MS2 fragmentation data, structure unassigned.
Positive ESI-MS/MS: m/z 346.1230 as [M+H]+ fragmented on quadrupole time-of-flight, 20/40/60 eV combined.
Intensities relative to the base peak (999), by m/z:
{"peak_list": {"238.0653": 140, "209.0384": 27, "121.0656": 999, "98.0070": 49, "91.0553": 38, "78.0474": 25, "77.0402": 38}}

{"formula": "C17H19N3O3S", "smiles": "COc1ccc(CN2CC(C(=O)NCc3nccs3)CC2=O)cc1", "name": "1-[(4-methoxyphenyl)methyl]-5-oxo-N-[(1,3-thiazol-2-yl)methyl]pyrrolidine-3-carboxamide"}
